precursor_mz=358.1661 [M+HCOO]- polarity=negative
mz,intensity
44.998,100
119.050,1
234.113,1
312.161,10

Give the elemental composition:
C19H23NO3
Which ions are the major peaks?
312.161 C19H22NO3-
Anyone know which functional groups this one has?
amide; alcohol; methoxy; benzene ring
Can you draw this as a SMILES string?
COc1ccc(CCC(=O)NCC(C)(O)c2ccccc2)cc1
MS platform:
Orbitrap ID-X
Collision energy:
stepped or merged NCE 15/20/60
